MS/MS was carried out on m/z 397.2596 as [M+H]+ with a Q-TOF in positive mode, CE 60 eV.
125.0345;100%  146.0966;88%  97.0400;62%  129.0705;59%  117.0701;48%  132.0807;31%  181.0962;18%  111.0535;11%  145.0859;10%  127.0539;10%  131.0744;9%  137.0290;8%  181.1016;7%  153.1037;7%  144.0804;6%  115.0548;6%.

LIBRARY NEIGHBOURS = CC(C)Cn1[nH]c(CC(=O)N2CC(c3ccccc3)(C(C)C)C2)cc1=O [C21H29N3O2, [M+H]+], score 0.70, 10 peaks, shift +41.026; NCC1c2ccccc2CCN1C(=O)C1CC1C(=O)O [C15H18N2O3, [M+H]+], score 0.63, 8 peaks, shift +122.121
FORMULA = C23H32N4O2
SMILES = C1CC1CN1CCc2ccccc2C1CNC(=O)Cc1cc(=O)n(CC(C)C)[nH]1
